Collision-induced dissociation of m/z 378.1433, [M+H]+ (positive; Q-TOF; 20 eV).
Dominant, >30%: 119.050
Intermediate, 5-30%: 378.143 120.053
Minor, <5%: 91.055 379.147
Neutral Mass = 377.1351
Formula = C19H18F3N3O2
Rdbe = 11
Smiles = C1CN(C(=O)c2ccc(C)cc2)CCN1C(=O)c1ccc(C(F)(F)F)cn1
Name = 1-(4-methylbenzoyl)-4-[5-(trifluoromethyl)pyridine-2-carbonyl]piperazine
